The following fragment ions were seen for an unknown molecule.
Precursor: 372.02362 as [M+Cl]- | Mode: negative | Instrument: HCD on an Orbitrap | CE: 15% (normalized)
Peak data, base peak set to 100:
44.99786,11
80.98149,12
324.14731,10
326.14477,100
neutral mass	337.0539
precursor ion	C16H16Cl2NO3S-
formula	C16H16ClNO3S
rdbe	9
groups	amide; ketone; benzene ring; thiophene; aryl chloride
smiles	c1cc(Cl)ccc1OCC(=O)NCCc1ccc(C(C)=O)s1
